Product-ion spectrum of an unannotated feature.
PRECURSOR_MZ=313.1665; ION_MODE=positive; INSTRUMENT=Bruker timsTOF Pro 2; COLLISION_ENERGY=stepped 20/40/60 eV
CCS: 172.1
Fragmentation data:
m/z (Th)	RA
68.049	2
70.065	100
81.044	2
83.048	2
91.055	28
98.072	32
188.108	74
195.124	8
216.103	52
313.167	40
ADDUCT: [M+H]+
NEUTRAL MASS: 312.1586
DIAGNOSTIC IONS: 91.055 = benzyl/tropylium, 70.065 = pyrrolinium (proline/pyrrolidine immonium)
FORMULA: C17H20N4O2
RDBE: 10
GROUPS: amide; benzene ring; pyrrolidine; pyrazole
SMILES: n1(C)nccc1NC(=O)C1CCCN1C(=O)Cc1ccccc1
